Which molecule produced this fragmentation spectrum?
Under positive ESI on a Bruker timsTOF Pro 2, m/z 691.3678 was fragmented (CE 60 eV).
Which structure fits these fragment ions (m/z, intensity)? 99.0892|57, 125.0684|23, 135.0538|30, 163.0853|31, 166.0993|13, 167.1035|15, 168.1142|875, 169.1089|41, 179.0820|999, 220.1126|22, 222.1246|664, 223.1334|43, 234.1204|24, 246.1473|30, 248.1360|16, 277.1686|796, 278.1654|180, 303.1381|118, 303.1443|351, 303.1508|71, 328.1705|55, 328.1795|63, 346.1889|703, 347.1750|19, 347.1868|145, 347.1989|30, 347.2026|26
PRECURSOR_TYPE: [2M+H]+
Which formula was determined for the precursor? C34H47N10O6+
Which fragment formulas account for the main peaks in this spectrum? 346.1889 C17H24N5O3+, 303.1443 C15H19N4O3+, 222.1246 C11H16N3O2+, 179.0820 C9H11N2O2+, 168.1142 C8H14N3O+
So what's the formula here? C17H23N5O3
Double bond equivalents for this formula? 9
Proposed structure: n1[nH]c2c(c1C(=O)N1CCN(Cc3ccon3)CC1)CC(C)OC2C
